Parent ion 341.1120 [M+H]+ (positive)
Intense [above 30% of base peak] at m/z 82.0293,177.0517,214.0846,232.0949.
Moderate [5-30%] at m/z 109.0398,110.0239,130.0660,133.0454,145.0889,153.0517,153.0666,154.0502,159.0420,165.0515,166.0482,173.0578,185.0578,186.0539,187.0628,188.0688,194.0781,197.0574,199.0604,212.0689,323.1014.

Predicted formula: C16H15F3N2O3. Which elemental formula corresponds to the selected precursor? C16H16F3N2O3+. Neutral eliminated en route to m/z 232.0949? C5H3NO2. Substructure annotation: amide; benzene ring; morpholine; trifluoromethyl. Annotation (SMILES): O=C(Cc1ccon1)N1CCOC(c2ccc(C(F)(F)F)cc2)C1. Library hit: 2-(1,2-oxazol-3-yl)-1-{2-[4-(trifluoromethyl)phenyl]morpholin-4-yl}ethan-1-one. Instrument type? Bruker timsTOF Pro 2. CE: 40 eV. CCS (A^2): 177.2.
